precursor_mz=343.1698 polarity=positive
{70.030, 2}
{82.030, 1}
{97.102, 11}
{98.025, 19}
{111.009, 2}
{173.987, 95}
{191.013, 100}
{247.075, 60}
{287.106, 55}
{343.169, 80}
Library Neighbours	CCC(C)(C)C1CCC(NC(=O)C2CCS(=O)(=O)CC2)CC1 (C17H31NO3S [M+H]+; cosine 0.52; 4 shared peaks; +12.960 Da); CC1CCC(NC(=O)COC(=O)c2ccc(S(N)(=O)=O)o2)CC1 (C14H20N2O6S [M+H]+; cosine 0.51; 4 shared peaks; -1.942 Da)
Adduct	[M+H]+
Candidate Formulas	C16H26N2O4S (+3.5 ppm), C9H21ClF2N10 (+5.3 ppm), C13H24F2N2O6 (+6.7 ppm); 54 CHNOPSFCl formulas within 10 ppm
Formula	C16H26N2O4S
Fragments	287.106 C12H19N2O4S+, 247.075 C9H15N2O4S+, 173.987 C5H4NO4S+, 97.102 C7H13+
Neutral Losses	C4H8 (butene) to 287.106
Rdbe	5
Groups	amide, sulfonamide, furan
Name	5-(tert-butylsulfamoyl)-N-(2-methylcyclohexyl)furan-2-carboxamide
Smiles	CC1CCCCC1NC(=O)c1ccc(S(=O)(=O)NC(C)(C)C)o1
Instrument	Bruker timsTOF Pro 2
Collision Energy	20/40/60 eV combined
